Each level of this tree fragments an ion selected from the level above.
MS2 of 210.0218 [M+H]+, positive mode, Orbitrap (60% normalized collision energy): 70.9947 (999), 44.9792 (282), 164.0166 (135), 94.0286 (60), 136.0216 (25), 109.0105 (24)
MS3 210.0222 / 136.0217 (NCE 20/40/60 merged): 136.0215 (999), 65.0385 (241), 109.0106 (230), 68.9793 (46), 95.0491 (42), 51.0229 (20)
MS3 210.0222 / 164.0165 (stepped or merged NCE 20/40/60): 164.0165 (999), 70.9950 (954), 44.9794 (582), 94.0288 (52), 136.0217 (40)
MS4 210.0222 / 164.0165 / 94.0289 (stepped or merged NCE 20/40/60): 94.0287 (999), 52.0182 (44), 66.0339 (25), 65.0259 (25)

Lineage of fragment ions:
C9H8NO3S+, minus C2H2O3 gives C7H6NS+
C9H8NO3S+, minus CH2O2 gives C8H6NOS+
Q: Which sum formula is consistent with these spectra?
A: C9H7NO3S
Q: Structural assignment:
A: c1ccoc1-c1nc(CC(=O)O)cs1
